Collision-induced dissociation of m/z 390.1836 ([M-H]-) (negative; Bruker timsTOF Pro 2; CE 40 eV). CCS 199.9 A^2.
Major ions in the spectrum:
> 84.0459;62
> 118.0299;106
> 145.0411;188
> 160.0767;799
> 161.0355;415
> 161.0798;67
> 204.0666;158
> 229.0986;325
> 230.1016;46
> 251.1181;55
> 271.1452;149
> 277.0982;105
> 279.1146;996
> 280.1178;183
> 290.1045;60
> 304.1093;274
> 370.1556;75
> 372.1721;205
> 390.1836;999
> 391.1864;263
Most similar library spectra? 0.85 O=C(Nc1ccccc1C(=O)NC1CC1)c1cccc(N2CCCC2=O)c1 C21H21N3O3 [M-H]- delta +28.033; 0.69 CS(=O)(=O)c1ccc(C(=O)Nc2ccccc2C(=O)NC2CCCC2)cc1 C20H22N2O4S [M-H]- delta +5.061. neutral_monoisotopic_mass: 391.1896. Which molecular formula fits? C23H25N3O3. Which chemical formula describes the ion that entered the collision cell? C23H24N3O3-. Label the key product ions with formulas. 279.1146 C17H15N2O2-, 161.0355 C8H5N2O2-, 160.0767 C10H10NO-. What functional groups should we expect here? amide; lactam; benzene ring. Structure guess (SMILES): O=C(Nc1ccccc1C(=O)NC1CCCC1)c1cccc(N2CCCC2=O)c1. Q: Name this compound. N-[2-(cyclopentylcarbamoyl)phenyl]-3-(2-oxopyrrolidin-1-yl)benzamide.
